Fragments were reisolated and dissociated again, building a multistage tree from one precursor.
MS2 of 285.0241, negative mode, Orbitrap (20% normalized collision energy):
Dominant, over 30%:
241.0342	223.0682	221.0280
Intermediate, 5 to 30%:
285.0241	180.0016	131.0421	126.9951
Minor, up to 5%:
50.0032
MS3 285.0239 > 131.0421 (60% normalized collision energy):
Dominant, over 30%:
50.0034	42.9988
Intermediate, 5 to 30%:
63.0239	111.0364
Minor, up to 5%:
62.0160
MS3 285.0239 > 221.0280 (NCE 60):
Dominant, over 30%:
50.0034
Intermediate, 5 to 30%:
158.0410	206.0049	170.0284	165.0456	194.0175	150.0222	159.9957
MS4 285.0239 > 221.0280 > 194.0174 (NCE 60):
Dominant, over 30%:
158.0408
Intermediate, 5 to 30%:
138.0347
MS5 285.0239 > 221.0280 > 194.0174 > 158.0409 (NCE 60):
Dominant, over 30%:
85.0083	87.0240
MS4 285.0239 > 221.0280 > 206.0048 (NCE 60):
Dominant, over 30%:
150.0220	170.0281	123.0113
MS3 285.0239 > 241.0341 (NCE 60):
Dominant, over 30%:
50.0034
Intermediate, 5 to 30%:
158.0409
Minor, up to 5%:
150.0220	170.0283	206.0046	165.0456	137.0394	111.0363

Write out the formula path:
C12H8ClF2N2O2- -(C7H3ClO2)-> C5H5F2N2-
C12H8ClF2N2O2- -(CHFO2)-> C11H7ClFN2- -(CHN)-> C10H6ClFN- -(ClH)-> C10H5FN-
C12H8ClF2N2O2- -(CHFO2)-> C11H7ClFN2- -(CH3)-> C10H4ClFN2-
C12H8ClF2N2O2- -(CO2)-> C11H8ClF2N2-
Adduct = [M-H]-
Formula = C12H9ClF2N2O2
Smiles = Cc1nn(-c2ccccc2Cl)c(C(F)F)c1C(=O)O
